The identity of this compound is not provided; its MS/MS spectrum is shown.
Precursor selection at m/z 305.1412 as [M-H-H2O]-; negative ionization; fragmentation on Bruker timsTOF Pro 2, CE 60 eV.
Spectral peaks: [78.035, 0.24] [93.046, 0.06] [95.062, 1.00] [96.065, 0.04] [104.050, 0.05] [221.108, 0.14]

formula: C18H20N4O2
smiles: COc1ccc2[nH]cc(CC(=O)N3CCCC3c3ncc[nH]3)c2c1
name: 1-[2-(1H-imidazol-2-yl)pyrrolidin-1-yl]-2-(5-methoxy-1H-indol-3-yl)ethan-1-one
